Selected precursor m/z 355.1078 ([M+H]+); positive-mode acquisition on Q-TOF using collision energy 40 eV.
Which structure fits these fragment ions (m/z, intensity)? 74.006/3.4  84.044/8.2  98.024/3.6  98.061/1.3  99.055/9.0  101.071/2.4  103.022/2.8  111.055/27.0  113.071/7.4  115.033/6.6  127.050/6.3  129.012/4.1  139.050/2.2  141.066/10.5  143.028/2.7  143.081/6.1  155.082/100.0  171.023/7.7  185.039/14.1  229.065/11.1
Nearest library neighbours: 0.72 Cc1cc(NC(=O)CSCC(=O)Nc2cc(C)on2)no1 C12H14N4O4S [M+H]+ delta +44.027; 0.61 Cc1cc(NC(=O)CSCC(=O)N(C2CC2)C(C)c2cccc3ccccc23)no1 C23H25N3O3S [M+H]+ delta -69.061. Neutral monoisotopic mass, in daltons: 354.0998. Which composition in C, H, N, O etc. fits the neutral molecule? C14H18N4O5S. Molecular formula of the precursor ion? C14H19N4O5S+. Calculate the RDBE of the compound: 8. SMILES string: C1(N(CC)C(=O)CSCC(=O)Nc2cc(C)on2)CC(=O)NC1=O.
